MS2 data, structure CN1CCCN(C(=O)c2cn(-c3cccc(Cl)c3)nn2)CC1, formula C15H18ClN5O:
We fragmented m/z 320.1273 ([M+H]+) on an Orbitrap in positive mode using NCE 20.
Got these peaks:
big peaks [over 30%] at m/z 113.1071 [C6H13N2+], 180.0211, 320.1274 [C15H19ClN5O+].
mid-size peaks [5 to 30%] at m/z 113.0708 [C5H9N2O+], 115.1228 [C6H15N2+], 178.0055.
small peaks [up to 5%] at m/z 58.0650 [C3H8N+], 70.0649 [C4H8N+], 72.0807 [C4H10N+], 84.0806 [C5H10N+], 96.0806 [C6H10N+], 165.1024, 178.0419, 180.0578, 263.0694 [C12H12ClN4O+].
